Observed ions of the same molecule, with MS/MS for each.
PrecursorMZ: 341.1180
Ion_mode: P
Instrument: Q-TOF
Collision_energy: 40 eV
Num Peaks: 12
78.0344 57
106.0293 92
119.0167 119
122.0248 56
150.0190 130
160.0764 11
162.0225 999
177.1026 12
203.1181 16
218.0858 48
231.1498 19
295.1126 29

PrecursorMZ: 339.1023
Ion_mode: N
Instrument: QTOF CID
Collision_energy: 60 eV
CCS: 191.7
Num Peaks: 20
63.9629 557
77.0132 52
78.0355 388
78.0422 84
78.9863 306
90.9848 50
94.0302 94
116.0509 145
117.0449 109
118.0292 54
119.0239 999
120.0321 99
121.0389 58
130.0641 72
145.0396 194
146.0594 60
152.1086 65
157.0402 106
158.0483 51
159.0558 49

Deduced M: 340.1107 from 341.1180 as [M+H]+, 340.1096 from 339.1023 as [M-H]-.
1. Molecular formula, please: C15H20N2O5S
2. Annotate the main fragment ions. from the [M-H]- precursor, 145.0396 C8H5N2O-, 119.0239 C6H3N2O-, 78.9863 CH3O2S-, 78.0355 C5H4N-, 63.9629 O2S-
3. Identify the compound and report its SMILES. c1(C(=O)N(CCCC)C2CCS(=O)(=O)C2)ccc(C(=O)O)nc1
